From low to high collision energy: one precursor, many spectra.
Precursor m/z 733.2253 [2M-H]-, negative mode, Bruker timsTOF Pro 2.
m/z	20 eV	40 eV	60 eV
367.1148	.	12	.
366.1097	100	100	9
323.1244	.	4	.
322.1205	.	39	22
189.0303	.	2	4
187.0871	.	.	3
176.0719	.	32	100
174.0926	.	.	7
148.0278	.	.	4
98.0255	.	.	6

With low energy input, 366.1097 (C19H16N3O5-) is the prominent product ion; with high energy input, 176.0719 (C10H10NO2-) is.
Based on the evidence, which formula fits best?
C19H17N3O5
Output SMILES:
O=C(O)C1Cc2ccccc2CN1C(=O)CCc1nc(-c2ccoc2)no1
Identified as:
2-{3-[3-(furan-3-yl)-1,2,4-oxadiazol-5-yl]propanoyl}-1,2,3,4-tetrahydroisoquinoline-3-carboxylic acid
